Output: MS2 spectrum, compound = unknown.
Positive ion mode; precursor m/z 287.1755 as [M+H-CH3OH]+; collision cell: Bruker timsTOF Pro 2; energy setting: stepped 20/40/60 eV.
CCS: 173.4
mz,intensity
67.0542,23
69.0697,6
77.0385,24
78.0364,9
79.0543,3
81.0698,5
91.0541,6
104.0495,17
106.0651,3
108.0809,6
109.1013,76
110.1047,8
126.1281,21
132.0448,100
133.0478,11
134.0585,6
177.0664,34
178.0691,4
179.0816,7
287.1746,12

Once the [M+H-CH3OH]+ adduct is accounted for, M = 287.1755 + 31.0189 = 318.1944 Da.
Got 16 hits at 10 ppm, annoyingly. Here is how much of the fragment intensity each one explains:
C18H26N2O3 +0.3 ppm, 90%
C11H26N8OS -1.9 ppm, 65%
C13H27ClN6O +3.0 ppm, 76%
C12H27N6O2P +3.5 ppm, 55%
C14H22N8O +8.7 ppm, 53%
The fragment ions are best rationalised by C18H26N2O3 (delta +0.3 ppm, RDBE 7).
With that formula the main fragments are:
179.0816 C9H11N2O2+, loss of C8H12
177.0664 C9H9N2O2+, loss of C8H14
132.0448 C8H6NO+, loss of C9H17NO
126.1281 C8H16N+, loss of C9H7NO2
109.1013 C8H13+, loss of C9H10N2O2
104.0495 C7H6N+, loss of C10H17NO2
91.0541 C7H7+, loss of C10H16N2O2; benzyl/tropylium
77.0385 C6H5+, loss of C11H18N2O2; phenyl
67.0542 C5H7+, loss of C12H16N2O2
The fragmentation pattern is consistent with CCC1CCCC(NC(=O)C(=O)Nc2cccc(COC)c2)C1, formula C18H26N2O3.
